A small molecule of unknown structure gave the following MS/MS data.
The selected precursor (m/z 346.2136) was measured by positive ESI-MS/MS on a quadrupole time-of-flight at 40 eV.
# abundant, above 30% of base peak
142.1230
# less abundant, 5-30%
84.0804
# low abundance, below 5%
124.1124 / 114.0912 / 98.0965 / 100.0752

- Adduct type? [M+H]+
- If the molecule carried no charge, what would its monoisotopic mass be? 345.2052
- Formula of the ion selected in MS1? C19H28N3O3+
- Which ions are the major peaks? 142.1230 C8H16NO+, 124.1124 C8H14N+, 84.0804 C5H10N+
- Fragment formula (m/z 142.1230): C8H16NO+
- Going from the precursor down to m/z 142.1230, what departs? C11H12N2O2
- What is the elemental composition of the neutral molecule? C19H27N3O3
- RDB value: 8
- Functional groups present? amide, lactam, tertiary amine, benzene ring, morpholine
- 2D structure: CC1CN(C(C)C(=O)Nc2ccccc2N2CCCC2=O)CC(C)O1
- Name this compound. 2-(2,6-dimethylmorpholin-4-yl)-N-[2-(2-oxopyrrolidin-1-yl)phenyl]propanamide
